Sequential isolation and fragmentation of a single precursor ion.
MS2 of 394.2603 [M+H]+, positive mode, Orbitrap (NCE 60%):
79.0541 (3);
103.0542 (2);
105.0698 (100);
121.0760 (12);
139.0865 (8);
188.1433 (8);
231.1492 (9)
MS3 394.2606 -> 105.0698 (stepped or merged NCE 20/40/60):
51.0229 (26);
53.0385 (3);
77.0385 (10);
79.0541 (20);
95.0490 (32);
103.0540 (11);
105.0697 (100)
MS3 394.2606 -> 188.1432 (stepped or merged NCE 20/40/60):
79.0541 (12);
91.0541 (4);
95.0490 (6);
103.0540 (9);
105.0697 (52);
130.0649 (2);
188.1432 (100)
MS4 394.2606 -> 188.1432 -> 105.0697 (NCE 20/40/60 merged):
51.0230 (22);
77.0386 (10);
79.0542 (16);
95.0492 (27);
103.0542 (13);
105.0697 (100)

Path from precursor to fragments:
C23H32N5O+ -(C15H23N5O)-> C8H9+
C23H32N5O+ -(C10H14N4O)-> C13H18N+ -(C5H9N)-> C8H9+
Question: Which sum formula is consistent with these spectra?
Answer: C23H31N5O
Question: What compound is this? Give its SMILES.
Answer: O=C(NC1CCN(CCc2ccccc2)CC1)N1CCN(c2ccccn2)CC1
